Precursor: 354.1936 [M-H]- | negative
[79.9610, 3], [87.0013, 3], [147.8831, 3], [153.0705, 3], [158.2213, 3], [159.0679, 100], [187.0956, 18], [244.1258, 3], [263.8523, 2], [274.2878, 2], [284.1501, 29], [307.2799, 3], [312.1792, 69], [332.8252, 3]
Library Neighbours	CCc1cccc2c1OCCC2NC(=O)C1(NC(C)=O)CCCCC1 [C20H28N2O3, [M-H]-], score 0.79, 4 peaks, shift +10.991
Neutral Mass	355.2008
Formula	C19H25N5O2
Fragments	284.1501 C15H18N5O-; 159.0679 C8H7N4-
Groups	amide; pyridine
Smiles	CC(=O)NC(C(=O)Nc1ccc2nnc(C3CCC3)n2c1)C1CCCC1
Instrument	Bruker timsTOF Pro 2
Collision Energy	40 eV
Ccs	215.2
